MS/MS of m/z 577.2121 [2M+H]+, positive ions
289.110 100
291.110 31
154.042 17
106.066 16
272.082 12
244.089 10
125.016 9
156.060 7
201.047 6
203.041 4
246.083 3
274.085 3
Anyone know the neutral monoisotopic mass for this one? 288.1029. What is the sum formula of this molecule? C16H17ClN2O. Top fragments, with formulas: 289.110 C16H18ClN2O+, 244.089 C15H15ClN+, 154.042 C8H9ClN+, 125.016 C7H6Cl+, 106.066 C7H8N+. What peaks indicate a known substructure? 125.016 = chlorobenzyl. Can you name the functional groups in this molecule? amide, primary amine, benzene ring, aryl chloride. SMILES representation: Clc1ccccc1CN(C)C(=O)C(N)c1ccccc1. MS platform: Bruker timsTOF Pro 2. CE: stepped 20/40/60 eV. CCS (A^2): 229.8.
